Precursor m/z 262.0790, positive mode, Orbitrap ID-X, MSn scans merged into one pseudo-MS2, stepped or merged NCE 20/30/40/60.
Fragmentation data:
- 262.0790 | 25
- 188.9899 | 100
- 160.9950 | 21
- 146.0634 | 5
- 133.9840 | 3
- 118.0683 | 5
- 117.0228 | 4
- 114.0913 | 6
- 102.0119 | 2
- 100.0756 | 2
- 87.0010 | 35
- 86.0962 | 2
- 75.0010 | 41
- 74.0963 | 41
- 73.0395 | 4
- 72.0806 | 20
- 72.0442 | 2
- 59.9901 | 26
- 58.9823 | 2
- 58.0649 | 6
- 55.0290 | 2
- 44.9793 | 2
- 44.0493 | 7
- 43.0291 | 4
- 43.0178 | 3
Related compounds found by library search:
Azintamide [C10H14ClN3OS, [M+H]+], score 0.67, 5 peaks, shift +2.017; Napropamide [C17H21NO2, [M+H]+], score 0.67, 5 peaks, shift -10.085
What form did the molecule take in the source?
[M+H]+
What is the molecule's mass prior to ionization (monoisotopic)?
261.0718
Formula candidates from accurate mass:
C5H11ClF3N7 (+0.3 ppm), C8H15N5OS2 (-0.3 ppm), C7H17ClFN3O2S (+1.2 ppm), C8H7N9O2 (-2.1 ppm); 10 CHNOPSFCl formulas within 5 ppm
State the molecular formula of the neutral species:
C8H15N5OS2
rdbe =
4
Deduced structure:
CCN(CC)C(=O)CSc1n[nH]c(=S)n1N
